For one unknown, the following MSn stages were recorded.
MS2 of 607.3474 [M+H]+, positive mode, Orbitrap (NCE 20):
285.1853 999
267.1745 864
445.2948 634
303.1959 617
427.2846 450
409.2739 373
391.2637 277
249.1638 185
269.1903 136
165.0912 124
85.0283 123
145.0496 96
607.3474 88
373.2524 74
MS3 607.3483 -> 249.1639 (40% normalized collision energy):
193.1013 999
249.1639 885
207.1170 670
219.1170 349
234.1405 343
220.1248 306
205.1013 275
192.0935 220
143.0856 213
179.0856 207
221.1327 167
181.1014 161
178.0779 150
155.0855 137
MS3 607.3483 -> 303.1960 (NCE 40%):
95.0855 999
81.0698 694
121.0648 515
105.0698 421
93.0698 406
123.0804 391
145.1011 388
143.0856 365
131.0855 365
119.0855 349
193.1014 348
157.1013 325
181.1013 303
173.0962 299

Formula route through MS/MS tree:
C33H51O10+ -(C14H30O10)-> C19H21+
C33H51O10+ -(C14H24O7)-> C19H27O3+
formula: C33H50O10
class: Steroids and steroid derivatives / Steroidal glycosides
np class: Terpenoids; Steroids; Ergostane steroids
smiles: C=C(CCC1=C(C)C2C(CC3C4CC=C5CC(O)CC(O)C5(C)C4C(O)CC32C)O1)COC1OC(CO)C(O)C(O)C1O
name: (1beta,3beta,9xi,11alpha,14xi)-1,3,11-Trihydroxyfurosta-5,20(22),25-trien-27-yl beta-D-glucopyranoside
